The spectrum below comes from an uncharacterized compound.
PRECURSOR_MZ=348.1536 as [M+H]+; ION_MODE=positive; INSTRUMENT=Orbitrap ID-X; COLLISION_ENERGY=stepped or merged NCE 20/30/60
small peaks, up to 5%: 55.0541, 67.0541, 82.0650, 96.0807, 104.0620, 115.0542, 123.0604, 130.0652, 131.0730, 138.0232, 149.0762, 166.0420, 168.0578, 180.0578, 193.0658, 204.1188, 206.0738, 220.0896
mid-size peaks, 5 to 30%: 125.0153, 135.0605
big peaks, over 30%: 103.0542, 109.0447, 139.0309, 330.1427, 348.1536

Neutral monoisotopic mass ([M+H]+): 348.1536 - 1.0073 = 347.1463 Da
formula_candidates=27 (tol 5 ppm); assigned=C20H23ClFNO; error=+3.2 ppm; rdbe=9
Top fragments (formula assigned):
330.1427 C20H22ClFN+, loss of water (H2O)
149.0762 C10H10F+, loss of C10H14ClNO
139.0309 C8H8Cl+, loss of C12H16FNO
135.0605 C9H8F+, loss of C11H16ClNO
125.0153 C7H6Cl+, loss of C13H18FNO; chlorobenzyl
109.0447 C7H6F+, loss of C13H18ClNO; fluorobenzyl
104.0620 C8H8+, loss of C12H16ClFNO
103.0542 C8H7+, loss of C12H17ClFNO
96.0807 C6H10N+, loss of C14H14ClFO
Suggested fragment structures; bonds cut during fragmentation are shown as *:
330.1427 *C(CN1CCC(Cc2ccc(F)cc2)CC1)c1ccc(Cl)cc1
139.0309 *CC(*)c1ccc(Cl)cc1
125.0153 *C(*)c1ccc(Cl)cc1
109.0447 *Cc1ccc(F)cc1
How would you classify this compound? Benzylpiperidines
The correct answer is Eliprodil, C20H23ClFNO, SMILES OC(CN1CCC(Cc2ccc(F)cc2)CC1)c1ccc(Cl)cc1.
